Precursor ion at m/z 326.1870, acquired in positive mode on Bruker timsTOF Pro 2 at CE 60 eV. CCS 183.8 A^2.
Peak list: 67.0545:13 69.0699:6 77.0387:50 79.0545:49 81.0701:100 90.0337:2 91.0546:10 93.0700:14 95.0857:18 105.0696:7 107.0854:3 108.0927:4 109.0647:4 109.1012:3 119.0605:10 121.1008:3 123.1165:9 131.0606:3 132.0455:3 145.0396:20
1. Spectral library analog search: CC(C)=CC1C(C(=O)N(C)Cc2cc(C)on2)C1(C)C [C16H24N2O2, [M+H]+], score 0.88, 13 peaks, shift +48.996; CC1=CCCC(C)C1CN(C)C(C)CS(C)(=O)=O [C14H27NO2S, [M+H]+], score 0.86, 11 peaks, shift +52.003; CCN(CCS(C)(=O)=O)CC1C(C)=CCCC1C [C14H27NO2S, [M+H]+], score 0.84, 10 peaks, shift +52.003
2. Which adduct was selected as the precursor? [M+H]+
3. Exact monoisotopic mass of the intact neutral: 325.1790
4. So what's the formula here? C19H23N3O2
5. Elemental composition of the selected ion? C19H24N3O2+
6. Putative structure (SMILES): CC(C)=CC1C(C(=O)NCc2nc(-c3ccccc3)no2)C1(C)C
